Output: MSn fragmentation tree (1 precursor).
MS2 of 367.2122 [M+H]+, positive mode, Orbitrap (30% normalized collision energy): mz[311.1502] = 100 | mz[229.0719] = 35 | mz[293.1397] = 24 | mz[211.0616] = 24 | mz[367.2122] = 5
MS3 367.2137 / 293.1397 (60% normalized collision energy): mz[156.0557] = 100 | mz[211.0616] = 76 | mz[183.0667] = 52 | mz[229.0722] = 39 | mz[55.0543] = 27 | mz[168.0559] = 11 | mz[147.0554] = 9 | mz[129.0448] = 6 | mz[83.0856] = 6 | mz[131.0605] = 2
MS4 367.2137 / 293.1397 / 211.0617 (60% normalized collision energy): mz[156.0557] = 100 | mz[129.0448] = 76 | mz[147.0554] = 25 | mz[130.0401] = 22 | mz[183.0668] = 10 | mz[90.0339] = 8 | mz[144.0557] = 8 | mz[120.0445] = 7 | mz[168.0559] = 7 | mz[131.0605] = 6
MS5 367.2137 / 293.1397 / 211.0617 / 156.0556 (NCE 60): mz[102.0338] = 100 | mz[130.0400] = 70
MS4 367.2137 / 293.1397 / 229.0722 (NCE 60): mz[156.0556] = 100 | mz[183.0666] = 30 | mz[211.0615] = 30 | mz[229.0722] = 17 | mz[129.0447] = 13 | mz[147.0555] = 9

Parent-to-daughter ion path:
C21H27N4O2+, minus C4H10O gives C17H17N4O+, minus C6H10 gives C11H7N4O+, minus C2HNO gives C9H6N3+
formula	C21H26N4O2
class	Diazanaphthalenes / Benzodiazines
smiles	CCC(C)OC(=O)c1c(N)n(C2CCCCC2)c2nc3ccccc3nc12
